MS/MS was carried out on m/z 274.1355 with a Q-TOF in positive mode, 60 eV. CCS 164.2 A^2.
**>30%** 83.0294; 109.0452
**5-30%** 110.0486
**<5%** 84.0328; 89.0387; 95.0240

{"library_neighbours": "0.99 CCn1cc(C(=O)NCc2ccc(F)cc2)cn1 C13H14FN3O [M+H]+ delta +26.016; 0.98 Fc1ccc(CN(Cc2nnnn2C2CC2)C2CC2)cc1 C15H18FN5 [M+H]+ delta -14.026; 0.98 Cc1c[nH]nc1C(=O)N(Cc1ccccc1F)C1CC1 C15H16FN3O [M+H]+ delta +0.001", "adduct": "[M+H]+", "formula": "C15H16FN3O", "precursor_ion": "C15H17FN3O+", "fragments": "109.0452 C7H6F+, 95.0240 C4H3N2O+, 89.0387 C7H5+", "groups": "amide, benzene ring, pyrazole, aryl fluoride", "name": "N-cyclobutyl-N-[(2-fluorophenyl)methyl]-1H-pyrazole-3-carboxamide", "smiles": "O=C(c1cc[nH]n1)N(Cc1ccccc1F)C1CCC1"}
